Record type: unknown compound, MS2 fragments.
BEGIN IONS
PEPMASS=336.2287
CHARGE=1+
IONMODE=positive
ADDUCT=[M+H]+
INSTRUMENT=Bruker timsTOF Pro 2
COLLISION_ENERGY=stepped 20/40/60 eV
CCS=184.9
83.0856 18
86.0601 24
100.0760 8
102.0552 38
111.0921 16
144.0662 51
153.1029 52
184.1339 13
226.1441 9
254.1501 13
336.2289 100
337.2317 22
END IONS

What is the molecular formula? C18H29N3O3. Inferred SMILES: Cc1nn(C)c(C)c1C1COCCN1C(=O)COC1CCCCC1.
